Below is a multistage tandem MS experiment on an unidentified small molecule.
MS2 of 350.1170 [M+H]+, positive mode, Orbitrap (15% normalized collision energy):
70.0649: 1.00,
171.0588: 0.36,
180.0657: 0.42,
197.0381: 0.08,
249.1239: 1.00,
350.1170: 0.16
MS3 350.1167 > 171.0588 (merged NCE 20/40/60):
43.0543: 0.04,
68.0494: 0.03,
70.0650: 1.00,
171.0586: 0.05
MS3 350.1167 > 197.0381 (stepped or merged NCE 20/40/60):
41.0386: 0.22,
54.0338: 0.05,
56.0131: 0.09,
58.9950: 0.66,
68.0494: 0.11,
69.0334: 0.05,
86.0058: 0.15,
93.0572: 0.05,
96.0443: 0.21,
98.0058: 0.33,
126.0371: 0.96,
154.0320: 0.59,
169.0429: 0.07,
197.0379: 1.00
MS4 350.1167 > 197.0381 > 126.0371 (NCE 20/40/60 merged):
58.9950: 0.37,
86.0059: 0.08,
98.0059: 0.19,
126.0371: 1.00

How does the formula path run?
C16H20N3O4S+ -(C9H9NO3)-> C7H11N2OS+
C16H20N3O4S+ -(C8H11NO2)-> C8H9N2O2S+ -(C2HNO2)-> C6H8NS+
FORMULA: C16H19N3O4S
SMILES: O(C)c1cc(NC(=O)N2CCC(Oc3nccs3)C2)cc(OC)c1
